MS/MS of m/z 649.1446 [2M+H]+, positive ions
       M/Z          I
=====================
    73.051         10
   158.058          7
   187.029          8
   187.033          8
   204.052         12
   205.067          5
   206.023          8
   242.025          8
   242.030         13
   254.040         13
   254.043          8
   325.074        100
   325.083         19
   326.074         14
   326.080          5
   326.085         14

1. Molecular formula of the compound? C13H13FN4O3S
2. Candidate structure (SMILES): O=C(Nc1cn[nH]c1)c1ccc(F)c(S(=O)(=O)NC2CC2)c1
3. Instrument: Bruker timsTOF Pro 2
4. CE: 20/40/60 eV combined
5. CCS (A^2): 252.1
